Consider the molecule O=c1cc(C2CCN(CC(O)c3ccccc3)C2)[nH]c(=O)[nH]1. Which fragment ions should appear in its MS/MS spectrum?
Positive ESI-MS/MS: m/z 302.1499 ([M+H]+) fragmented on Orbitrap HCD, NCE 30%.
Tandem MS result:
tall | 284.1397 182.0926 153.0659 121.0649 103.0542
medium | 267.1131 241.1338 165.0661 139.0867 132.0809 122.0601 110.0601 105.0699 79.0542
